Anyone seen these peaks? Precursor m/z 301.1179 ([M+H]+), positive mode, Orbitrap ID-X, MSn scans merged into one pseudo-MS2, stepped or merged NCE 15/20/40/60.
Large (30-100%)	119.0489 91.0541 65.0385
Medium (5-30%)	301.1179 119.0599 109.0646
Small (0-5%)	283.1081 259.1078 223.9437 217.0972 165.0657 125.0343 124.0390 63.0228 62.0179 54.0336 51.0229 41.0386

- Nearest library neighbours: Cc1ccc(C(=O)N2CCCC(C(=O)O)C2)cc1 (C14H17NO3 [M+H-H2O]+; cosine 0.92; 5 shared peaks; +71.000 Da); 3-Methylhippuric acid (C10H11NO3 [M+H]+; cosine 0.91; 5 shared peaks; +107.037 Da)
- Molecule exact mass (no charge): 300.1110
- What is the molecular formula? C16H16N2O4
- Fragment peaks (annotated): 119.0599 C7H7N2+; 119.0489 C8H7O+; 91.0541 C7H7+; 65.0385 C5H5+
- Groups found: amide; benzene ring
- Canonical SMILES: CC(=NNC(=O)c1cccc(C)c1)c1c(O)cc(C)oc1=O
